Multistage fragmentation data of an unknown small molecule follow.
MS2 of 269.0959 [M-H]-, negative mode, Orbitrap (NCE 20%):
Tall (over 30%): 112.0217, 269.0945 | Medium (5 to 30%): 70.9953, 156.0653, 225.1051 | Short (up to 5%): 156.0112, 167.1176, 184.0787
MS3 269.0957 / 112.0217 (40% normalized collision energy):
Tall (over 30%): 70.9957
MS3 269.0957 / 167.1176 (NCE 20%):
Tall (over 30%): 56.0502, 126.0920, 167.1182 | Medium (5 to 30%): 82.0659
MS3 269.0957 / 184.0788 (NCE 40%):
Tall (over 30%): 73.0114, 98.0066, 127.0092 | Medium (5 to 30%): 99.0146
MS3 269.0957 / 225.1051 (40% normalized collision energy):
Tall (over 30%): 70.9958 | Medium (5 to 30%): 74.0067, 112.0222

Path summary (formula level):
C12H17N2O3S-, minus C7H11NO3 gives C5H6NS-
C12H17N2O3S-, minus CO2 gives C11H17N2OS-
Q: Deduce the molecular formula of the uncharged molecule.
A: C12H18N2O3S
Q: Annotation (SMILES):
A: Cc1nc(C)c(C(=O)NC(C(=O)O)C(C)CC)s1
